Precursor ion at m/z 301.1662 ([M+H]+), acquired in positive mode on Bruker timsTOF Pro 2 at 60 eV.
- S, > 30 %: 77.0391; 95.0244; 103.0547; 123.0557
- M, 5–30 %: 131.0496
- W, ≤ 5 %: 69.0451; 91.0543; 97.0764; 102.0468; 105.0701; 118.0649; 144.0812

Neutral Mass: 300.1586
Formula: C16H20N4O2
Rdbe: 9
Smiles: CCn1cc(C(=O)NCCc2cccc(C(=O)NC)c2)cn1
